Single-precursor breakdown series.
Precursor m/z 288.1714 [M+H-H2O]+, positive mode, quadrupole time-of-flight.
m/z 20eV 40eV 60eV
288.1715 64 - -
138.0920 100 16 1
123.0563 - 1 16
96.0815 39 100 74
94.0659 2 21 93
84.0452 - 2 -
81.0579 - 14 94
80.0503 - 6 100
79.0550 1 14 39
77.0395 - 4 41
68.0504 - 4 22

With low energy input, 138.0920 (C8H12NO+) is the prominent product ion; with high energy input, 80.0503 (C5H6N+) is.
1. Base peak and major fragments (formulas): 138.0920 C8H12NO+; 96.0815 C6H10N+; 94.0659 C6H8N+; 81.0579 C5H7N+; 80.0503 C5H6N+; 79.0550 C6H7+; 77.0395 C6H5+; 68.0504 C4H6N+
2. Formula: C16H23N3O3
3. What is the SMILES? O=c1oc2ccccc2n1CCCN1CCN(CCO)CC1
